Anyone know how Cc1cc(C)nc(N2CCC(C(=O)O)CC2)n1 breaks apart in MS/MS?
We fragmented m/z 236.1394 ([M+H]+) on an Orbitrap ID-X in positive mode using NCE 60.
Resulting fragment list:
55.0540:7 67.0539:7 82.0648:6 109.0757:10 124.0866:10 125.0706:29 136.0866:100 148.0867:6 162.1023:63 174.1024:6 188.1180:24 190.1336:12
